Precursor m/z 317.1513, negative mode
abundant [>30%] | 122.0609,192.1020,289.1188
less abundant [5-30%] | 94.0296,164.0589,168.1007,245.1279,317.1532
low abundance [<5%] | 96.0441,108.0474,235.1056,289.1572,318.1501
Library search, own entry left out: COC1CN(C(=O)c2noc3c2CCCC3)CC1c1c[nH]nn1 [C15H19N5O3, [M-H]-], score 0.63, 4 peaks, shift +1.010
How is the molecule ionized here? [M-H]-
Formula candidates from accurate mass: C9H24ClFN6O3 (+1.0 ppm), C17H22N2O4 (+1.9 ppm), C17H22F4O (-6.6 ppm), C16H25F2O2P (+8.0 ppm); 33 CHNOPSFCl formulas within 10 ppm
Empirical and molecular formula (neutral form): C17H22N2O4
What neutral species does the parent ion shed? CO (carbon monoxide) to 289.1572, C2H4 (ethylene) to 289.1188
Q: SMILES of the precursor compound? O=C(O)C1CC2CCC1CN(C(=O)c1coc(C3CCC3)n1)C2
Title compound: 3-(2-cyclobutyl-1,3-oxazole-4-carbonyl)-3-azabicyclo[3.2.2]nonane-6-carboxylic acid
Instrument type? Bruker timsTOF Pro 2
Collision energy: 40 eV
CCS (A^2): 182.6
